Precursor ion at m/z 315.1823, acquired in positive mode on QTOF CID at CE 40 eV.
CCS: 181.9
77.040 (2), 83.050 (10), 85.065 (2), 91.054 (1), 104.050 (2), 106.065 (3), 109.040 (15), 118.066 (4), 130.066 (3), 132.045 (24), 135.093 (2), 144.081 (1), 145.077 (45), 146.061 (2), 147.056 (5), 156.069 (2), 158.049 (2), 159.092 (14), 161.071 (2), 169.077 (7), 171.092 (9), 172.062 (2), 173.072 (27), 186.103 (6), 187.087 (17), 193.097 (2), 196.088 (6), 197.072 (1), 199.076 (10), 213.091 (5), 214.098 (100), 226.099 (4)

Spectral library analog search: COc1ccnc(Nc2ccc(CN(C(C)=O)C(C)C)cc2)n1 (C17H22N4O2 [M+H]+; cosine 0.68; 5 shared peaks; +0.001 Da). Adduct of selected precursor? [M+H]+. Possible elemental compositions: C10H22N10S (+0.2 ppm), C12H25F3N4S (-0.6 ppm), C17H22N4O2 (+2.4 ppm); 28 CHNOPSFCl formulas within 10 ppm. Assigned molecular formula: C17H22N4O2. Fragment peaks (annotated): 214.098 C12H12N3O+, 173.072 C10H9N2O+, 145.077 C9H9N2+, 132.045 C8H6NO+, 109.040 C5H5N2O+. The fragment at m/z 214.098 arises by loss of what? C5H11NO. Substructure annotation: amide; primary amine; benzene ring; pyrazole. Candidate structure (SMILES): Cc1cc(C(=O)Nc2cccc(CN)c2)n(C2CCOCC2)n1. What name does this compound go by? N-[3-(aminomethyl)phenyl]-3-methyl-1-(oxan-4-yl)-1H-pyrazole-5-carboxamide.
